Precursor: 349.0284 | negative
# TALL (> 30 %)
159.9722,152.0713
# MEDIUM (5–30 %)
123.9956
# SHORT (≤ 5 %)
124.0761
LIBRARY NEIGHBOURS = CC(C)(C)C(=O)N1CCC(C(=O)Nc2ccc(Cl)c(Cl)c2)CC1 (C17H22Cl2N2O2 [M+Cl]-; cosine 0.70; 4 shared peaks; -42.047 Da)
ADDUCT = [M+Cl]-
FORMULA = C14H16Cl2N2O2
PRECURSOR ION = C14H16Cl3N2O2-
FRAGMENTS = 159.9722 C6H4Cl2N-, 152.0713 C8H10NO2-, 123.9956 C6H3ClN-
SMILES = NC(=O)C1CCCCC1C(=O)Nc1ccc(Cl)c(Cl)c1
NAME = Lu AF21934
INSTRUMENT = Orbitrap ID-X
COLLISION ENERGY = NCE 60
